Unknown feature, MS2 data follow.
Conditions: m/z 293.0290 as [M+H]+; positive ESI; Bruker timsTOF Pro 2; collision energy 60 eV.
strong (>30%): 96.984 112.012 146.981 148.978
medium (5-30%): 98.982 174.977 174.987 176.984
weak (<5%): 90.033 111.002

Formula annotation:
C14H7ClF2N2O
Putative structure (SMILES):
c1cc(C#N)ccc1NC(=O)c1cc(F)c(F)cc1Cl
Library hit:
2-chloro-N-(4-cyanophenyl)-4,5-difluorobenzamide
